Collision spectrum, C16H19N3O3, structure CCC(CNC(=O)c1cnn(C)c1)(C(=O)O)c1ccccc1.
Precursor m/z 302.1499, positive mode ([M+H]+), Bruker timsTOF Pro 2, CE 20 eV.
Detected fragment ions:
284.1408 17 C16H18N3O2+
256.1445 100 C15H18N3O+
176.1089 3 C11H14NO+
159.0812 3 C11H11O+
148.1130 4 C10H14N+
138.0677 7 C6H8N3O+
127.0515 3
109.0404 96 C5H5N2O+
Collision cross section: 248.8
